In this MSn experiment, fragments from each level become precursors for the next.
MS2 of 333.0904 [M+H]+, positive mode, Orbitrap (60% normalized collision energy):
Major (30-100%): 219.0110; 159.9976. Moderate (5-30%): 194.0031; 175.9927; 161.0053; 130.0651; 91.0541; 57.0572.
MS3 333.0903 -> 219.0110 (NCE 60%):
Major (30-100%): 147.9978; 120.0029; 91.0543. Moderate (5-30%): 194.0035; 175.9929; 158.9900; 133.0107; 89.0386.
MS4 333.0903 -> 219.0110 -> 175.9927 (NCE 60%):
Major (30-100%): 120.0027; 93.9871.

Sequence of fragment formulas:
C16H17N2O4S+ -(C5H10N2O)-> C11H7O3S+ -(C2H3O)-> C9H4O2S+
1. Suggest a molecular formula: C16H16N2O4S
2. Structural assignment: O=C(OC)c1cccc2sc(C(=O)N3CC(=O)NC(C)C3)cc12
